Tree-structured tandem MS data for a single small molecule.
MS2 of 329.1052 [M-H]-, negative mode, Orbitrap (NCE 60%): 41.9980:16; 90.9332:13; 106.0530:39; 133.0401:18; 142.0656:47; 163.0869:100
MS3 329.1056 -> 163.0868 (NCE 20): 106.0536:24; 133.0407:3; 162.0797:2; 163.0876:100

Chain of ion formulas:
C18H18ClN2O2- -(C9H7ClO)-> C9H11N2O-
Q: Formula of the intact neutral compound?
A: C18H19ClN2O2
Q: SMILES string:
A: CCC(=O)Nc1ccc(NC(=O)CCc2ccccc2Cl)cc1
Q: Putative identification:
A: 3-(2-chlorophenyl)-N-[4-(propionylamino)phenyl]propanamide
